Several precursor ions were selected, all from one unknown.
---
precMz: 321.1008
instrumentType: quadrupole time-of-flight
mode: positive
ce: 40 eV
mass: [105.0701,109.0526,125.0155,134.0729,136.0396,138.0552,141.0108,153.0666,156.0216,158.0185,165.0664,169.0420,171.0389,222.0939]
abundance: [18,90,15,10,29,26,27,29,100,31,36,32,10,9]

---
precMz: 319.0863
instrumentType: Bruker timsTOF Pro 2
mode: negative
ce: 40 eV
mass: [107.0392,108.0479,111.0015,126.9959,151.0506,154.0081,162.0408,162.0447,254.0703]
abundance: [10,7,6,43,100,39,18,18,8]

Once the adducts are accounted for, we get 320.0935 from 321.1008 as [M+H]+; 320.0936 from 319.0863 as [M-H]-.
Based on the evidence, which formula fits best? C16H17ClN2O3
Annotate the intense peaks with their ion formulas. from the [M+H]+ precursor, 169.0420 C9H10ClO+; 165.0664 C8H9N2O2+; 156.0216 C7H7ClNO+; 153.0666 C7H9N2O2+; 136.0396 C7H6NO2+
Give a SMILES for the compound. CCOc1cc(Cl)ccc1CNC(=O)c1ccc(=O)n(C)c1
